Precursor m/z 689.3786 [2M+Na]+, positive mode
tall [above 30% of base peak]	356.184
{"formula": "C19H27NO4", "fragments": "356.184 C19H27NNaO4+", "instrument": "Bruker timsTOF Pro 2", "collision_energy": "20 eV", "ccs": "255.4"}
